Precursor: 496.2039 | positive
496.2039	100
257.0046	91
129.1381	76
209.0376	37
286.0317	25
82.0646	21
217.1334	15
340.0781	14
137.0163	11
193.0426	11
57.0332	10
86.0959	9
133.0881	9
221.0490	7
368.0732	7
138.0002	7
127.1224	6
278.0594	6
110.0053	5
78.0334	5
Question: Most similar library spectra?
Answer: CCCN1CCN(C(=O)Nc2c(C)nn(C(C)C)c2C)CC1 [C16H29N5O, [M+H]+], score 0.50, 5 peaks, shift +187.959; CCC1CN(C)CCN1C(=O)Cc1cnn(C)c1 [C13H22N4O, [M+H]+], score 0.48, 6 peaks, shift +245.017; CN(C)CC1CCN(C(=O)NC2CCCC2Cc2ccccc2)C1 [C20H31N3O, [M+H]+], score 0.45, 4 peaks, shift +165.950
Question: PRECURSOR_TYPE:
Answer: [M+H]+
Question: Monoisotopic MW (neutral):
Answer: 495.1974
Question: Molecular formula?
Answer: C22H33N5O4S2
Question: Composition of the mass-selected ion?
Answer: C22H34N5O4S2+
Question: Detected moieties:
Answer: amide, tertiary amine, sulfonamide, piperidine, piperazine, thiophene
Question: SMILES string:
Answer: C(=O)(C1CCN(S(=O)(=O)c2cc(-c3noc(CC)n3)sc2C)CC1)N1CCN(CCC)CC1
Question: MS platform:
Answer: Orbitrap ID-X
Question: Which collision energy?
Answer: merged NCE 20/45/60
